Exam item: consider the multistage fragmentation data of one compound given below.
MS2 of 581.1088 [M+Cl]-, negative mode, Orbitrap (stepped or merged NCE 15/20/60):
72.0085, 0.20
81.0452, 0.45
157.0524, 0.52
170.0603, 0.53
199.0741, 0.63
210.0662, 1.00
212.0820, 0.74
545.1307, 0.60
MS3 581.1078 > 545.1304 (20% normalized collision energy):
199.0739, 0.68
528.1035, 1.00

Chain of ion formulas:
C25H22Cl2F3N6O3- -(ClH)-> C25H21ClF3N6O3-
Question: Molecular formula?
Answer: C25H22ClF3N6O3
Question: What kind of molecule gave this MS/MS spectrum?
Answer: Carboxylic acids and derivatives / Amino acids, peptides, and analogues
Question: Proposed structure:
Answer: Cc1ccn(-c2cc(Cl)ccc2C(Oc2cc(-c3ccc(CC(N)C(=O)O)cc3)nc(N)n2)C(F)(F)F)n1
Question: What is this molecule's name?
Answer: Telotristat
